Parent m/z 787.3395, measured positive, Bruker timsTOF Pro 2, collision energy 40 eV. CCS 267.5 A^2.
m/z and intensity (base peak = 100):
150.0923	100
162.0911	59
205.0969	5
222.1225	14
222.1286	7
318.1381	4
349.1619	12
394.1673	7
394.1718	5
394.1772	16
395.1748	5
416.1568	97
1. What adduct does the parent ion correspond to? [2M+H]+
2. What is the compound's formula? C20H22F3N3O2
3. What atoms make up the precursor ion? C40H45F6N6O4+
4. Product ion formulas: 222.1225 C11H16N3O2+; 205.0969 C11H13N2O2+; 162.0911 C10H12NO+
5. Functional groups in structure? amide; urea; benzene ring; trifluoromethyl
6. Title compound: N-ethyl-4-[({[(1R)-1-[4-(trifluoromethyl)phenyl]ethyl]carbamoyl}amino)methyl]benzamide
7. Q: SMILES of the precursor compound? c1(C(F)(F)F)ccc(C(C)NC(=O)NCc2ccc(C(=O)NCC)cc2)cc1
